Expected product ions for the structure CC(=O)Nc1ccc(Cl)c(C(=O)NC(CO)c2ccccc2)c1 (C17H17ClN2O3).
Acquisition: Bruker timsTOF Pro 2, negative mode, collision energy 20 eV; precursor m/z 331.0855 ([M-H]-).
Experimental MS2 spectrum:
    x = 331.085 | abundance = 100 | ion = C17H16ClN2O3-
    x = 168.023 | abundance = 58 | ion = C8H7ClNO-
    x = 265.099 | abundance = 30 | ion = C16H13N2O2-
    x = 132.044 | abundance = 14 | ion = C8H6NO-
    x = 104.050 | abundance = 8 | ion = C7H6N-
    x = 162.056 | abundance = 7 | ion = C9H8NO2-
    x = 126.011 | abundance = 6 | ion = C6H5ClN-
    x = 289.073 | abundance = 3 | ion = C15H14ClN2O2-
